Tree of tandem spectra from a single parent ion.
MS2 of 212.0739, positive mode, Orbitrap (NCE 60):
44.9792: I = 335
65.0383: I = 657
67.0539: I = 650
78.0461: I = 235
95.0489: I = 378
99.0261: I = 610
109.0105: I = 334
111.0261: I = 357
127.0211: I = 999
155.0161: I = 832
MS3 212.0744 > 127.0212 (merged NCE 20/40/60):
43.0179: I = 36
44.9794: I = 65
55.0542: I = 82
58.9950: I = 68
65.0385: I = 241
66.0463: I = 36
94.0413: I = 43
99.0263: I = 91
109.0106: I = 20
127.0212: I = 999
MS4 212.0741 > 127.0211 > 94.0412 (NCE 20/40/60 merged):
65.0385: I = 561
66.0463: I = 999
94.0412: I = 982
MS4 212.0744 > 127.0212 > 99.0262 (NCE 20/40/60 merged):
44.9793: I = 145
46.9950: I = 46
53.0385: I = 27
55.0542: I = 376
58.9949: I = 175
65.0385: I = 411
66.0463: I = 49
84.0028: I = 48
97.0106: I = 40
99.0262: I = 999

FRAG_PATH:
C10H14NO2S+ -(C4H7NO)-> C6H7OS+ -(HS)-> C6H6O+
C10H14NO2S+ -(C4H7NO)-> C6H7OS+ -(CO)-> C5H7S+
Q: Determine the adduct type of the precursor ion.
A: [M+H]+
Q: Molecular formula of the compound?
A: C10H13NO2S
Q: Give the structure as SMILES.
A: CC(C)N1Cc2cc(C(=O)O)sc2C1
